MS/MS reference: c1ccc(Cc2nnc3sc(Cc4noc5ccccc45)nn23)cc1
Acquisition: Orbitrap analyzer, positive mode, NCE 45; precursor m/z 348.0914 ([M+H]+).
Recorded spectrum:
91.0542;20.3
131.0604;10.7
132.0444;23.5
132.0681;20.5
157.0396;10.2
158.0712;16.8
190.0434;62.4
191.0513;18.0
202.0435;12.9
203.0513;83.8
230.0623;100.0
348.0915;26.8
